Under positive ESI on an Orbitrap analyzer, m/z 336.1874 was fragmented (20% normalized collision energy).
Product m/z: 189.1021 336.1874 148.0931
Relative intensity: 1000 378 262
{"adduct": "[M+H]+", "neutral_mass": "335.1809", "formula": "C18H23F2N3O", "fragments": "189.1021 C11H13N2O+; 148.0931 C7H12F2N+", "smiles": "O=C(NCC1Cc2ccccc2CN1)N1CCC2(CC1)CC2(F)F"}
